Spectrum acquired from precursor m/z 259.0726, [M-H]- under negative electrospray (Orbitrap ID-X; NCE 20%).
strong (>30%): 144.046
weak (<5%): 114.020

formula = C13H12N2O4
name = (5-Phenylisoxazole-3-carbonyl)-L-alanine
smiles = CC(NC(=O)c1cc(-c2ccccc2)on1)C(=O)O
